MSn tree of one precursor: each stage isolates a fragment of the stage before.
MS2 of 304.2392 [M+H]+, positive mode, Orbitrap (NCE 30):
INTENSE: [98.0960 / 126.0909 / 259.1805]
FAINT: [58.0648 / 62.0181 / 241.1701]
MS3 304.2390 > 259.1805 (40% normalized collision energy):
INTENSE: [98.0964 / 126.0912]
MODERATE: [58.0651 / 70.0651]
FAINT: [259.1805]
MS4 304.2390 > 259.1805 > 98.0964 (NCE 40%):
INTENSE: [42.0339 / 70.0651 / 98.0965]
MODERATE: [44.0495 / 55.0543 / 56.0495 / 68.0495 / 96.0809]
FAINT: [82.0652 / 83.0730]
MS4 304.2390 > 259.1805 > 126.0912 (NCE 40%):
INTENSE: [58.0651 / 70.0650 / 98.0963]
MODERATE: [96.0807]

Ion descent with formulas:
C18H30N3O+ -(C2H7N)-> C16H23N2O+ -(C10H11NO)-> C6H12N+
C18H30N3O+ -(C2H7N)-> C16H23N2O+ -(C9H11N)-> C7H12NO+
formula	C18H29N3O
smiles	Cc1ccc(C(CNC(=O)C2CCCN(C)C2)N(C)C)cc1
